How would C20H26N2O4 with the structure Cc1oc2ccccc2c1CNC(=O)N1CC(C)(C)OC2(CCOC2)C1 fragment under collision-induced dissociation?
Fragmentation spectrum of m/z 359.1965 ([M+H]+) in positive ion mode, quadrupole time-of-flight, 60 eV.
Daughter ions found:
m/e: 145.0656, 117.0701, 115.0545, 101.0600, 91.0545, 84.0810, 83.0495
rel_int: 100, 10, 26, 9, 11, 9, 14
